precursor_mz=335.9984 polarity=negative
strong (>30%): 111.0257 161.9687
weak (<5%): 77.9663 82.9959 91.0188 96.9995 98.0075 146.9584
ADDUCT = [M-H]-
FORMULA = C12H10F3NO3S2
FRAGMENTS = 161.9687 C4H4NO2S2-, 111.0257 C6H4FO-
SMILES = O=S(=O)(NCc1c(F)cccc1OC(F)F)c1ccsc1
INSTRUMENT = Bruker timsTOF Pro 2
COLLISION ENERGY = 40 eV
CCS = 162.2
